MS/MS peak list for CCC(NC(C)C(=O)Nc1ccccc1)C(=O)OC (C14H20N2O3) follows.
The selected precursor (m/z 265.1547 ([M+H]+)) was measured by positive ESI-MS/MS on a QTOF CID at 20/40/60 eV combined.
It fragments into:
BIG PEAKS: m/z 84.082	144.102
MID-SIZE PEAKS: m/z 205.134
SMALL PEAKS: m/z 116.108	134.097
Collision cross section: 166.3
